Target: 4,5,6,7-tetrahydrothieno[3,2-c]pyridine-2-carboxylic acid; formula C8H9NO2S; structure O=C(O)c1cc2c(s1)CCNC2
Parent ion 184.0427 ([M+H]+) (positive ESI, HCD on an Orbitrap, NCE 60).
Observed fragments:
mz,intensity,formula
44.9792,91,
53.0384,46,
65.0383,57,
67.0540,99,
85.0103,46,C4H5S+
95.0489,84,
97.0104,70,C5H5S+
109.0104,46,C6H5S+
111.0260,61,C6H7S+
113.0053,50,C5H5OS+
127.0210,95,C6H7OS+
155.0159,100,C7H7O2S+
